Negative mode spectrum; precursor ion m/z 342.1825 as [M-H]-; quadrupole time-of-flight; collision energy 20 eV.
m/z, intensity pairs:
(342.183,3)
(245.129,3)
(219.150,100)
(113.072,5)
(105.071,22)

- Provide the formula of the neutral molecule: C19H25N3O3
- Identify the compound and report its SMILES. Cc1ccccc1CC(C)(C)NC(=O)CNC(=O)NCc1ccco1
